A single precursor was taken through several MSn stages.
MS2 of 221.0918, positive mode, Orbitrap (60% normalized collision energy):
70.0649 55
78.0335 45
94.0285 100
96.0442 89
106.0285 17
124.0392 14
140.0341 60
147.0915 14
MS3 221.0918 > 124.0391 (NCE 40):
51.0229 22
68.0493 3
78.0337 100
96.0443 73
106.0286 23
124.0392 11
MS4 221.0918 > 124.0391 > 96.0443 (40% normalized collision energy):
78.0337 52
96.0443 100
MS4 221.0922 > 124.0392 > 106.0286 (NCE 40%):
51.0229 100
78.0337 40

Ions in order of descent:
C11H13N2O3+ -(C5H7NO)-> C6H6NO2+ -(CO)-> C5H6NO+
C11H13N2O3+ -(C5H7NO)-> C6H6NO2+ -(H2O)-> C6H4NO+
Which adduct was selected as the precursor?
[M+H]+
From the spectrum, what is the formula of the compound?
C11H12N2O3
Any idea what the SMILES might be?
O=C(O)c1cccc(C(=O)N2CCCC2)n1
